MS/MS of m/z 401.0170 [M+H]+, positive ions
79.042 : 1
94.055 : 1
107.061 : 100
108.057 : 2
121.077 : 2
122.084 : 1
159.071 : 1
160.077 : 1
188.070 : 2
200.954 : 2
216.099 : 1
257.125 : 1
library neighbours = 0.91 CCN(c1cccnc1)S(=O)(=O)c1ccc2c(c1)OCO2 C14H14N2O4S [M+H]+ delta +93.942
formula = C15H17BrN2O4S
smiles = CCN(c1cccnc1)S(=O)(=O)c1cc(OC)c(OC)cc1Br
name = 2-bromo-N-ethyl-4,5-dimethoxy-N-(pyridin-3-yl)benzene-1-sulfonamide
instrument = Bruker timsTOF Pro 2
collision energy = 40 eV
ccs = 182.3
